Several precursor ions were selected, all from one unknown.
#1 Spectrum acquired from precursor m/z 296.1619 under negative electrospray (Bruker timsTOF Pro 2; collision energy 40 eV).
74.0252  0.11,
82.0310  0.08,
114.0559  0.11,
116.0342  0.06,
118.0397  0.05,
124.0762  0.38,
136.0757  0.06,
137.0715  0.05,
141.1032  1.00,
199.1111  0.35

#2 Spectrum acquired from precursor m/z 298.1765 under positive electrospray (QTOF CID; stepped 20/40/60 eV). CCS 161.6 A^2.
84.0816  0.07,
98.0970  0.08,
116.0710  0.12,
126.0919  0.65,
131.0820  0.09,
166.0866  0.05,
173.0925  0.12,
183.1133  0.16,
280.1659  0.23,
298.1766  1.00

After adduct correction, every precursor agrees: 297.1692 from 296.1619 as [M-H]-; 297.1692 from 298.1765 as [M+H]+.
Formula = C14H23N3O4
Fragments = from the [M+H]+ precursor, 280.1659 C14H22N3O3+, 183.1133 C9H15N2O2+, 173.0925 C7H13N2O3+, 126.0919 C7H12NO+, 116.0710 C5H10NO2+
Smiles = CC(=O)N1CC(OCC(=O)NC2CCC(=O)NC2(C)C)C1
